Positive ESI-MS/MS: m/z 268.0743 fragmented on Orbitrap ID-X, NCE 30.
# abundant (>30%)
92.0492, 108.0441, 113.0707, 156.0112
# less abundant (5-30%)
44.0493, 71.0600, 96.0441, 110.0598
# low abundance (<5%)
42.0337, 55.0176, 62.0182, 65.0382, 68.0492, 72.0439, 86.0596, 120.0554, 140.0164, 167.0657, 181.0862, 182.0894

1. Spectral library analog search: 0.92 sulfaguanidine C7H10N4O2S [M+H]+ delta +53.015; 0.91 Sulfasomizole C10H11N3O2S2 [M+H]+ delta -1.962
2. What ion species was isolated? [M+H]+
3. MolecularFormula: C11H13N3O3S
4. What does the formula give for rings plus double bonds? 7
5. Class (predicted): Benzene and substituted derivatives / Benzenesulfonamides
6. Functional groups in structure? aniline nitrogen; sulfonamide; benzene ring
7. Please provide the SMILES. Cc1noc(NS(=O)(=O)c2ccc(N)cc2)c1C
8. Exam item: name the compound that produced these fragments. sulfisoxazole
